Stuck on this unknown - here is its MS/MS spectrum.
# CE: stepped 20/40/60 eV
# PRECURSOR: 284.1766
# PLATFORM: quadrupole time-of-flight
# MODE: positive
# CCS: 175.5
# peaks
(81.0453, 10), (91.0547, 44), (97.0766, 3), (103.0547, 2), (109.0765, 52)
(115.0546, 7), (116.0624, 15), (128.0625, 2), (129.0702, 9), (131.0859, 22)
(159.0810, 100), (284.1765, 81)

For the [M+H]+ case the neutral comes to 284.1766 - 1.0073 = 283.1693 Da.
Note: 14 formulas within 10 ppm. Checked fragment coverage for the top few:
C14H22FN3O2 -1.0 ppm, 56%
C17H21N3O +3.0 ppm, 100%
C7H19F2N9O +4.5 ppm, 59%
C10H18FN9 +8.5 ppm, 63%
With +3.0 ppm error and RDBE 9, C17H21N3O fits the fragments better than the alternatives.
Candidate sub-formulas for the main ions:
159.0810 C11H11O+, loss of C6H11N3
131.0859 C10H11+, loss of C7H11N3O
116.0624 C9H8+, loss of C8H14N3O
109.0765 C6H9N2+, loss of C11H13NO
91.0547 C7H7+, loss of C10H15N3O; benzyl/tropylium
Fragment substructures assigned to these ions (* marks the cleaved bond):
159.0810 *C(=O)c1ccc2c(c1)CCCC2
131.0859 *c1ccc2c(c1)CCCC2
109.0765 *Cc1nccn1CC
Which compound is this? N-[(1-ethyl-1H-imidazol-2-yl)methyl]-5,6,7,8-tetrahydronaphthalene-2-carboxamide, C17H21N3O, SMILES CCn1ccnc1CNC(=O)c1ccc2c(c1)CCCC2.
